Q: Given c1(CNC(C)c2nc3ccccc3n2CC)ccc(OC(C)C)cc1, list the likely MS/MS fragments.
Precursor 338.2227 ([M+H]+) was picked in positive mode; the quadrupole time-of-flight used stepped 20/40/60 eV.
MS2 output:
peak_list <- data.frame(mass_to_charge = c(77.040, 107.050, 119.061, 145.077, 147.092, 149.097, 173.108, 338.224),
  I = c(60, 999, 80, 52, 240, 261, 122, 49),
  label = c("C6H5+", "C7H7O+", "C7H7N2+", "C9H9N2+", "C9H11N2+", "C10H13O+", "C11H13N2+", "C21H28N3O+"))
